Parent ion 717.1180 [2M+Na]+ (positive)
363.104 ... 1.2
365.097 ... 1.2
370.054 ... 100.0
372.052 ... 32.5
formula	C14H13ClF3N3O2
instrument	Bruker timsTOF Pro 2
collision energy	20/40/60 eV combined
ccs	239.0
